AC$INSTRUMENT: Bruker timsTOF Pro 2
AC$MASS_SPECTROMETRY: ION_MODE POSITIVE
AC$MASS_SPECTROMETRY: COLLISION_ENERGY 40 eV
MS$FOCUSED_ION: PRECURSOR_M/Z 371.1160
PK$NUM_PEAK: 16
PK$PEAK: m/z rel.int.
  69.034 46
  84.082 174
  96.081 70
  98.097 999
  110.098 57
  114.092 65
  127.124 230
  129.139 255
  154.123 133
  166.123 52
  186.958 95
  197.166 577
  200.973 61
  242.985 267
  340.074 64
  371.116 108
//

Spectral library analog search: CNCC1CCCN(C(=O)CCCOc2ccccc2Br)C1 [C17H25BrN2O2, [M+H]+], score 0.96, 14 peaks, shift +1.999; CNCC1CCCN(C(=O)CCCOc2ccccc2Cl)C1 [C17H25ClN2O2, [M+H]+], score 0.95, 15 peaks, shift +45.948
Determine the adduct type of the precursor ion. [M+Na]+
Deduce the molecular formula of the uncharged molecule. C16H20N4O3S
What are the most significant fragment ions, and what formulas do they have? 340.074 C15H15N3NaO3S+; 114.092 C6H12NO+; 98.097 C6H12N+; 96.081 C6H10N+; 84.082 C5H10N+
What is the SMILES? COC(=O)c1csc(NC(=O)N2CCC(Cn3cccn3)CC2)c1
